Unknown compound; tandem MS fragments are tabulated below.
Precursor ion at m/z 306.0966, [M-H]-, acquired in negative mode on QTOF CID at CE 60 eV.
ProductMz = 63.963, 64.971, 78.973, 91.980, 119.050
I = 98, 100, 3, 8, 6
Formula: C16H18FNO2S
Structural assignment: O=S(=O)(Cc1ccc(F)cc1)NCCCc1ccccc1
